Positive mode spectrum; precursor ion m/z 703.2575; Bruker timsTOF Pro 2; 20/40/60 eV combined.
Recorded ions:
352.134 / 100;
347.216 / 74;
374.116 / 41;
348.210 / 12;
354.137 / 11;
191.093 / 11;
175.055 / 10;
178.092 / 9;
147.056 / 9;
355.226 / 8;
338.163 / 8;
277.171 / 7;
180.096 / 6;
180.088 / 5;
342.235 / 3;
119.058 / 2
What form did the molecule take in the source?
[2M+H]+
Write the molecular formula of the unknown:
C16H21N3O4S
List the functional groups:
amide, sulfone, benzene ring, piperidine, imidazole
Annotation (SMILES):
CS(=O)(=O)CC1CCN(C(=O)Cn2c(=O)[nH]c3ccccc32)CC1
